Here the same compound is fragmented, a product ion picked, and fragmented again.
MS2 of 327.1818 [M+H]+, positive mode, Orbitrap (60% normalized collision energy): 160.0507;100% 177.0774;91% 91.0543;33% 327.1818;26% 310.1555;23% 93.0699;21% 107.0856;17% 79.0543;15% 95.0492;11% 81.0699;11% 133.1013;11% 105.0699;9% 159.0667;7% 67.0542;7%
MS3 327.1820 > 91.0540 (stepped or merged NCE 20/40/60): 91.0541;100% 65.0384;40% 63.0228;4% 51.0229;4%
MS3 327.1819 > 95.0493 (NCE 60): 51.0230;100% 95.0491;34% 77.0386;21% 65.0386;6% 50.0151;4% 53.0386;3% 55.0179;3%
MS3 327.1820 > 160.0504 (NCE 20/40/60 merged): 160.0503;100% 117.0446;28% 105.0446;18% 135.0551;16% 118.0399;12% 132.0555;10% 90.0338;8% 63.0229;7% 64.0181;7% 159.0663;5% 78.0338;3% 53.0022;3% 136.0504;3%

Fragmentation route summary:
C18H23N4O2+ -(C11H16N4O2)-> C7H7+
C18H23N4O2+ -(C12H16N4O)-> C6H7O+
C18H23N4O2+ -(C10H17NO)-> C8H6N3O+
Q: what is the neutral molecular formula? C18H22N4O2
Identify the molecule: Peficitinib
Deduced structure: NC(=O)c1cnc2[nH]ccc2c1NC1C2CC3CC1CC(O)(C3)C2
